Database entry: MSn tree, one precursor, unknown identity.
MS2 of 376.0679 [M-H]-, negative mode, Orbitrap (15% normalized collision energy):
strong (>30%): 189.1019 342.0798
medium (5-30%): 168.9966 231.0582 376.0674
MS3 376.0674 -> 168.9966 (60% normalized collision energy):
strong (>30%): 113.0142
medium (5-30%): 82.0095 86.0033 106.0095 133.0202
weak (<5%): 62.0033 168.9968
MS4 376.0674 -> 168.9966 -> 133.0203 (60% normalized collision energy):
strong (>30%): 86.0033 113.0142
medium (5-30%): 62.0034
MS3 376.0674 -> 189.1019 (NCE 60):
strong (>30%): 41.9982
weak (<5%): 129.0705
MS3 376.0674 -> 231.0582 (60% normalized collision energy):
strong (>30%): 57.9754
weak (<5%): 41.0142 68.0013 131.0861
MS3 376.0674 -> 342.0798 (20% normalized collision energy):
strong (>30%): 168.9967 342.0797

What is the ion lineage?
C18H16ClFN3OS- -(C7H3ClFNS)-> C11H13N2O-
C18H16ClFN3OS- -(H2S)-> C18H14ClFN3O-
{"formula": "C18H17ClFN3OS", "smiles": "Cc1ccc(C2CC2C(=O)NNC(=S)Nc2ccc(F)c(Cl)c2)cc1"}
